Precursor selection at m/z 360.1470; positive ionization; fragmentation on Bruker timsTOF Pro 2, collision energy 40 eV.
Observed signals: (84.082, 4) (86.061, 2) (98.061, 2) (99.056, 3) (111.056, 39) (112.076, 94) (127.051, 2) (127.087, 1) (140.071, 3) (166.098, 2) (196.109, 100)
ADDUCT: [M+H]+
FORMULA: C17H18FN5O3
SMILES: Cc1nnc(C2CN(Cc3nc(-c4ccccc4F)no3)CC(C)O2)o1
